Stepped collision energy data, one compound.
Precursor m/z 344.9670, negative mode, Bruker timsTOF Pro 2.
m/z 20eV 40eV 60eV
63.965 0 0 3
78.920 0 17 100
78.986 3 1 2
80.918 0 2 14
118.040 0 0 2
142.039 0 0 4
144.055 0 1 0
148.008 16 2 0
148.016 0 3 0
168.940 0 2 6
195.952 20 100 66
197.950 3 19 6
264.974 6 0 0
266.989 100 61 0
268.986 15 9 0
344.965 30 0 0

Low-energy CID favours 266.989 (C9H8BrN4O-), whereas high-energy CID favours 78.920 (Br-).
Which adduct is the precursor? [M-H]-. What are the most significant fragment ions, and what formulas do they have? 266.989 C9H8BrN4O-, 195.952 C6H3BrN3-, 148.008 C4H6NO3S-, 78.920 Br-. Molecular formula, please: C10H11BrN4O3S. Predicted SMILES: CN(CC(=O)Nc1ccc(Br)c(C#N)n1)S(C)(=O)=O.
